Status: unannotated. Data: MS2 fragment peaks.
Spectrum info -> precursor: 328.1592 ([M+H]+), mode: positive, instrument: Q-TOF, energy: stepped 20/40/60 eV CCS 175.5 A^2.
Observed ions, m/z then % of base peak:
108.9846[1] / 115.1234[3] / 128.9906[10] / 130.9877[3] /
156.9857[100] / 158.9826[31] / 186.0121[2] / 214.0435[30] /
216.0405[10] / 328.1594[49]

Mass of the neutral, [M+H]+ basis: 328.1592 - 1.0073 = 327.1519 Da
Mass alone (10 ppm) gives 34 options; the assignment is C16H23ClFN3O, error +1.7 ppm, RDBE 6.
Interpretation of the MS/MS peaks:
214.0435 C10H10ClFNO+, loss of C6H14N2
156.9857 C7H3ClFO+, loss of C9H21N3
128.9906 C6H3ClF+, loss of C10H21N3O
Substructures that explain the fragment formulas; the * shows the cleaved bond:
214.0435 *CCCNC(=O)c1ccc(F)cc1Cl
156.9857 *C(=O)c1ccc(F)cc1Cl
128.9906 *c1ccc(F)cc1Cl
Our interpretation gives 2-chloro-N-[3-(4-ethylpiperazin-1-yl)propyl]-4-fluorobenzamide (C16H23ClFN3O): CCN1CCN(CCCNC(=O)c2ccc(F)cc2Cl)CC1
